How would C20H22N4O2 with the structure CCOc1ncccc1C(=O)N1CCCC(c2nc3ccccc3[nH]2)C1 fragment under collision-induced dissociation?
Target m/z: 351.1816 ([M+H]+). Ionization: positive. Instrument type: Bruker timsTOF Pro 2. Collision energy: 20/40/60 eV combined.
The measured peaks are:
strong (>30%): 122.024 150.056 351.182
medium (5-30%): 94.029 173.108 185.108 202.135 230.166
weak (<5%): 78.034 80.049 124.039 145.076 323.150
CCS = 180.0
